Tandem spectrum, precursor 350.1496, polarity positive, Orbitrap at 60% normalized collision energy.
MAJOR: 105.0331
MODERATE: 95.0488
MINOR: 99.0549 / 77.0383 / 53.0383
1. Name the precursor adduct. [M+H]+
2. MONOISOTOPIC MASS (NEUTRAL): 349.1426
3. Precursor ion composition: C20H20N3O3+
4. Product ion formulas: 105.0331 C7H5O+, 99.0549 C4H7N2O+
5. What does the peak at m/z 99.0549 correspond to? C4H7N2O+
6. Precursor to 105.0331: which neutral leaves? C13H15N3O2
7. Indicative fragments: 105.0331 = benzoyl; 77.0383 = phenyl
8. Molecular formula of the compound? C20H19N3O3
9. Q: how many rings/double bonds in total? 13
10. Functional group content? amide; benzene ring
11. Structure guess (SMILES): Cc1cc(NC(=O)C(Cc2ccccc2)NC(=O)c2ccccc2)no1
